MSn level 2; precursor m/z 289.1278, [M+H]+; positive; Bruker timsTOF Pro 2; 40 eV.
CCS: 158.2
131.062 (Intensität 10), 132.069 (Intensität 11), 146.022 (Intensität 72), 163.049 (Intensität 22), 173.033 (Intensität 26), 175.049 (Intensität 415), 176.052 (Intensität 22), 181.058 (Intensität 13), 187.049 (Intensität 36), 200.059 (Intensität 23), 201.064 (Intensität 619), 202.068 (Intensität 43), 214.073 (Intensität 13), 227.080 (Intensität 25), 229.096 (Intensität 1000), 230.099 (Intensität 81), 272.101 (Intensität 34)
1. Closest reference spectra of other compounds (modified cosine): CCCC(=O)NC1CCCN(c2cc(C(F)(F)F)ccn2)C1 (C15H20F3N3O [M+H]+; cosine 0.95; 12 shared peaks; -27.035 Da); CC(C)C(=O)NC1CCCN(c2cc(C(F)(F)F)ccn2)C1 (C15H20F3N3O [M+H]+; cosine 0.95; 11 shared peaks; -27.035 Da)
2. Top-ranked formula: C12H15F3N4O
3. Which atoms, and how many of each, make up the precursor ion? C12H16F3N4O+
4. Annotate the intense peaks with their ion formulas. 229.096 C11H12F3N2+, 201.064 C9H8F3N2+, 187.049 C8H6F3N2+, 175.049 C7H6F3N2+, 146.022 C6H3F3N+
5. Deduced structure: NC(=O)N1CCCC(Nc2ccc(C(F)(F)F)cn2)C1
6. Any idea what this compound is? 3-{[5-(trifluoromethyl)pyridin-2-yl]amino}piperidine-1-carboxamide
